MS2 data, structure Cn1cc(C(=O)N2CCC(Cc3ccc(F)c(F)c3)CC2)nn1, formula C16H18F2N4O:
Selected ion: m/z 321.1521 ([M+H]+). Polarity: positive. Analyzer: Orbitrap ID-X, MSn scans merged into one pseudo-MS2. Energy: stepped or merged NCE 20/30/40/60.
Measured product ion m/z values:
mz 42.0338 abund 12 C2H4N+
mz 56.0494 abund 33 C3H6N+
mz 70.0651 abund 8 C4H8N+
mz 82.0651 abund 19 C5H8N+
mz 84.0443 abund 77 C4H6NO+
mz 127.0353 abund 13 C7H5F2+
mz 210.1090 abund 100 C12H14F2N+
mz 293.1464 abund 10
